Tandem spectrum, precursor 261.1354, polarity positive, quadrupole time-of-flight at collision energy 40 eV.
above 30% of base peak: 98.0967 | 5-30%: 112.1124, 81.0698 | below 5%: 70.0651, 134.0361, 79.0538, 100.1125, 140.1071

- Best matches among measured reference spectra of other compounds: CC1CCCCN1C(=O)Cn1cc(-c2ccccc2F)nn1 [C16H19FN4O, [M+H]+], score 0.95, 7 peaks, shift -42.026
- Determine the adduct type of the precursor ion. [M+H]+
- Candidate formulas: C13H16N4O2 (+3.1 ppm), C13H24OS2 (+4.9 ppm), C8H17ClN8 (+6.4 ppm), C10H20N4O2S (-9.9 ppm); 12 CHNOPSFCl formulas within 10 ppm
- What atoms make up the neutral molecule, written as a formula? C13H16N4O2
- Label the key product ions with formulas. 112.1124 C7H14N+; 98.0967 C6H12N+; 81.0698 C6H9+
- Functional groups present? amide, nitrile, pyrimidine
- Assigned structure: n1(CC(=O)N2CCCCCC2)cncc(C#N)c1=O
- Name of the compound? 1-[2-(azepan-1-yl)-2-oxoethyl]-6-oxo-1,6-dihydropyrimidine-5-carbonitrile
